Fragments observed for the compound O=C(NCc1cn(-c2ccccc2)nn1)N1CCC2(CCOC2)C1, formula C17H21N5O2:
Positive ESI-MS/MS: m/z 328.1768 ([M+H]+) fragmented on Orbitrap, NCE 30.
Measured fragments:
93.070 <0.02>
111.080 <0.04>
128.107 <0.45>
130.065 <1.00>
148.076 <0.06>
154.086 <0.07>
171.113 <0.05>
173.071 <0.04>
201.077 <0.65>
